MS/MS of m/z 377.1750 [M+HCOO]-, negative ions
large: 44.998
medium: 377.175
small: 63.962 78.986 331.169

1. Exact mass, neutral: 332.1770
2. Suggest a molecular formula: C15H28N2O4S
3. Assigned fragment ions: 78.986 CH3O2S-
4. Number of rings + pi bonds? 3
5. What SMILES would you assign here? CS(=O)(=O)C1CCCN(C(=O)NCCC2CCOCC2)CC1
6. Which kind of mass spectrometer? Orbitrap ID-X, MSn scans merged into one pseudo-MS2
7. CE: stepped or merged NCE 15/20/40/60
